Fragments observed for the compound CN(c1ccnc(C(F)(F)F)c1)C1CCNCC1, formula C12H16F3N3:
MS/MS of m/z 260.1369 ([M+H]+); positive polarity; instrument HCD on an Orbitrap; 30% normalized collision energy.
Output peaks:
#m/z;int;Annotation
84.0808;100;C5H10N+
177.0637;61;C7H8F3N2+
56.0495;19;C3H6N+
55.0542;11;C4H7+
260.1372;5;C12H17F3N3+
42.0339;3;C2H4N+
